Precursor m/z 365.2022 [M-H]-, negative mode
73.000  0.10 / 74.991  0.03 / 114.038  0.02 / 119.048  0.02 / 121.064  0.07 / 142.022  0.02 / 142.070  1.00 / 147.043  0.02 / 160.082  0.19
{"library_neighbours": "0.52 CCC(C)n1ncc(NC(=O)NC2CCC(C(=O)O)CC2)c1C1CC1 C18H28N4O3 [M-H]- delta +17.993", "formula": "C18H30N4O2S", "precursor_ion": "C18H29N4O2S-", "fragments": "160.082 C7H14NOS-; 142.070 C7H12NS-; 73.000 C2H3NS-", "groups": "urea; pyrazole", "smiles": "CC(C)Cn1ncc(NC(=O)N2CCS(=O)C(C)(C)CC2)c1C1CC1", "instrument": "Bruker timsTOF Pro 2", "collision_energy": "40 eV", "ccs": "203.2"}
